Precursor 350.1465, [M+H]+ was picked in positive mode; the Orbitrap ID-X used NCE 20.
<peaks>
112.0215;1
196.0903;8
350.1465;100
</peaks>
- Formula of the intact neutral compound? C16H23N5S2
- Canonical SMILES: CCc1cc(N2CCN(Cc3csc(C)n3)CC2)nc(SC)n1
- Record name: 4-ethyl-6-{4-[(2-methyl-1,3-thiazol-4-yl)methyl]piperazin-1-yl}-2-(methylsulfanyl)pyrimidine
